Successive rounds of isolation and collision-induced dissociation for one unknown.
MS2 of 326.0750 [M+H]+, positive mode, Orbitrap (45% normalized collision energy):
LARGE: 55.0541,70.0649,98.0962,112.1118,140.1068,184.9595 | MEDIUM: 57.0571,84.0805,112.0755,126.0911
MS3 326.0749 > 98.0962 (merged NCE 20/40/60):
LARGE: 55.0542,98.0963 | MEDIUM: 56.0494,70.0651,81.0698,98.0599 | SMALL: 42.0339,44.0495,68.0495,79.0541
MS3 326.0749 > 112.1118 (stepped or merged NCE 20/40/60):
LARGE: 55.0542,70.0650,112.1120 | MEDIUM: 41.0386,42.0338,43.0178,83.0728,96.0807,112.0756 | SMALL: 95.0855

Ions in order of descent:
C15H21BrNO2+ -(C9H9BrO2)-> C6H12N+
C15H21BrNO2+ -(C8H7BrO2)-> C7H14N+
formula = C15H20BrNO2
smiles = CC1CCCC(C)N1C(=O)COc1ccc(Br)cc1
